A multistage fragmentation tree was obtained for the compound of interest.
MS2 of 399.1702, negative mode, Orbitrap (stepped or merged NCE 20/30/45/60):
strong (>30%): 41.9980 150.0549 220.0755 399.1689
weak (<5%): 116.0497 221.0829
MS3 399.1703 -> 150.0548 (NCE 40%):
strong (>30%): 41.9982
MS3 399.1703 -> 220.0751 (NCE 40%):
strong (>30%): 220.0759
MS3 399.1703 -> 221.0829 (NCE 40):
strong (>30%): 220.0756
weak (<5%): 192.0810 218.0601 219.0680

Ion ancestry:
C25H23N2O3- -(C10H13NO2)-> C15H10NO-
C25H23N2O3- -(C10H12NO2)-> C15H11NO-
Question: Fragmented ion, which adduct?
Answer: [M-H]-
Question: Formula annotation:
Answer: C25H24N2O3
Question: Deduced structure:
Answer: COc1ccc(C(CNC(=O)c2cccc(OC)c2)c2c[nH]c3ccccc23)cc1
